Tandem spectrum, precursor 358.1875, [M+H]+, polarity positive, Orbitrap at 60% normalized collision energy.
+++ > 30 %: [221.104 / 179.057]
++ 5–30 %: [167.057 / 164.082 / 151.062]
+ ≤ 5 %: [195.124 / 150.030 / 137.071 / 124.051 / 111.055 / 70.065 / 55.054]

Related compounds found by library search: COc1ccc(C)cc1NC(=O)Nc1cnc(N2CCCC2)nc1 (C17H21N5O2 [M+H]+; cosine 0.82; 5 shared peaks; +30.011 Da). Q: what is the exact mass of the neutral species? 357.1801. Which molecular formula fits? C18H23N5O3. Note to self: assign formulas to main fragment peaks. 221.104 C10H13N4O2+; 179.057 C7H7N4O2+; 167.057 C6H7N4O2+; 164.082 C8H10N3O+; 151.062 C6H7N4O+; 150.030 C6H4N3O2+; 124.051 C5H6N3O+; 70.065 C4H8N+. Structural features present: methoxy; urea; benzene ring; pyrrolidine; pyrimidine. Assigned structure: C1CCN(c2nc(OC)ncc2NC(=O)Nc2ccc(OC)cc2C)C1.
